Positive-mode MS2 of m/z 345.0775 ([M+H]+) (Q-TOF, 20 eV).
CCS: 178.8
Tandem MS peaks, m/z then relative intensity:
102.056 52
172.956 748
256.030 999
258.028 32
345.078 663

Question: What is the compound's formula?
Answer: C15H18Cl2N2O3
Question: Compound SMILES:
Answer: CN(CC(=O)O)C1CCN(C(=O)c2c(Cl)cccc2Cl)CC1
Question: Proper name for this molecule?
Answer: 2-{[1-(2,6-dichlorobenzoyl)piperidin-4-yl](methyl)amino}acetic acid
